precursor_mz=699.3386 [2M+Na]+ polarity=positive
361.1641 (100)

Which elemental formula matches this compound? C19H22N4O2. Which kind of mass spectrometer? Bruker timsTOF Pro 2. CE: 40 eV. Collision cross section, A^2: 250.2.
